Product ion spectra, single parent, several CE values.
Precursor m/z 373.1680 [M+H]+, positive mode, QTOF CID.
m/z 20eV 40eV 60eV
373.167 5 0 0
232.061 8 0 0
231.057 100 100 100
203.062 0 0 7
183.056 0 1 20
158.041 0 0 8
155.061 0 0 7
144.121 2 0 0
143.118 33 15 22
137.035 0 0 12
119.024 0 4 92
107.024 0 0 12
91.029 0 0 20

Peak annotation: 231.057 C12H8FN2O2+; 183.056 C11H7N2O+; 143.118 C7H15N2O+; 137.035 C6H5N2O2+; 119.024 C6H3N2O+; 107.024 C5H3N2O+; 91.029 C5H3N2+. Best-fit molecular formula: C19H21FN4O3. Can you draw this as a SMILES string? O=C(Nc1ccc(Oc2ccc(F)cc2)nc1)N1CCN2CCOCC2C1.
